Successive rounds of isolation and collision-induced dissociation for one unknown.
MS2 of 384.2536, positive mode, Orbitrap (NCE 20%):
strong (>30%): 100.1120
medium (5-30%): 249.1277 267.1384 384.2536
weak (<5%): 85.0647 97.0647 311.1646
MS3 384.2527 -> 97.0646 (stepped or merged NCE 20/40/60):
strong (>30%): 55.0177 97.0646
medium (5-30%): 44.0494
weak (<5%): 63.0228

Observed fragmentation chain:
C24H34NO3+ -(C18H25NO2)-> C6H9O+
Adduct	[M+H]+
Formula	C24H33NO3
Smiles	O(CCN(CC)CC)C(=O)C(Cc1cccc2ccccc12)CC1CCCO1
Name	nafronyl
